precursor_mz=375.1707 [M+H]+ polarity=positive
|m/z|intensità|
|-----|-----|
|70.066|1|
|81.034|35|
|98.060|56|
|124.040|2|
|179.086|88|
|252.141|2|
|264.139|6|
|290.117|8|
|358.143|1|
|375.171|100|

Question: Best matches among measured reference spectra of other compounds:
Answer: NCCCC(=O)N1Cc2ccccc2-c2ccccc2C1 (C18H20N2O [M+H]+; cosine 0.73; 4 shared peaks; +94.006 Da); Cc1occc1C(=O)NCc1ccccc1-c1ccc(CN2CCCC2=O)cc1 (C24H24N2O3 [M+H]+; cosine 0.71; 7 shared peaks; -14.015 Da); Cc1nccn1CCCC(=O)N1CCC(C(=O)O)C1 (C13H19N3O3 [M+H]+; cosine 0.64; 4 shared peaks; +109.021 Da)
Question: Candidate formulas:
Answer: C23H22N2O3 (+1.0 ppm), C16H27FN4OS2 (+6.4 ppm), C13H25F3N4O3S (+9.3 ppm), C11H22N10O3S (+9.9 ppm), C16H29ClF2O5 (-10.0 ppm); 93 CHNOPSFCl formulas within 10 ppm
Question: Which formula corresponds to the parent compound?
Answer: C23H22N2O3
Question: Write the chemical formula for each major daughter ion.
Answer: 179.086 C14H11+; 98.060 C5H8NO+; 81.034 C5H5O+
Question: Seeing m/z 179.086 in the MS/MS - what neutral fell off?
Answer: C9H12N2O3
Question: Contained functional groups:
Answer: amide, lactam, benzene ring, furan
Question: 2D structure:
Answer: O=C(NCc1ccccc1-c1ccc(CN2CCCC2=O)cc1)c1ccoc1
Question: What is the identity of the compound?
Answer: N-({4'-[(2-oxopyrrolidin-1-yl)methyl]-[1,1'-biphenyl]-2-yl}methyl)furan-3-carboxamide
Question: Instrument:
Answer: Bruker timsTOF Pro 2
Question: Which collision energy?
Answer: 20 eV
Question: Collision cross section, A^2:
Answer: 183.3
